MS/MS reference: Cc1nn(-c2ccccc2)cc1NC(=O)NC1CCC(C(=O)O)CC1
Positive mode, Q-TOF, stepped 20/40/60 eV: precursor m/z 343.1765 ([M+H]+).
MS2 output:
200.0827 100
343.1781 87
157.0766 21
130.0662 11
174.1037 6
131.0626 5
144.1029 5
126.0924 5
172.0877 4
128.0503 4
81.0460 4
145.0768 3
104.0510 3
182.0719 3
97.0405 3
155.0613 3
117.0582 3
156.0683 2
77.0398 2
